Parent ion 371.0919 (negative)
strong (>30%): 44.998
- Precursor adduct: [M+HCOO]-
- Deduce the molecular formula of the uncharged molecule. C14H18N2O5S
- Identify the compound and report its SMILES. NC(=O)C1CCN(S(=O)(=O)c2ccc3c(c2)OCCO3)CC1
- Instrument: Orbitrap ID-X
- Energy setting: NCE 20
